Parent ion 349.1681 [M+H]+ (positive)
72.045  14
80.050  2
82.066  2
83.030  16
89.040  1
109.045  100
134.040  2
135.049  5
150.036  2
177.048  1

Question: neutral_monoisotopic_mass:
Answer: 348.1598
Question: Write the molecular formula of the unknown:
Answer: C17H21FN4O3
Question: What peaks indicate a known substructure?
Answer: 109.045 = fluorobenzyl
Question: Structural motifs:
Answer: amide; alcohol; benzene ring; pyrrolidine; aryl fluoride
Question: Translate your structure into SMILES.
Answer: CN(C)C(=O)CC1CN(c2nc(Cc3ccc(F)cc3)no2)CC1O
Question: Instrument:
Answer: Bruker timsTOF Pro 2
Question: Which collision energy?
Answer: 60 eV
Question: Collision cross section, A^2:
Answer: 176.5
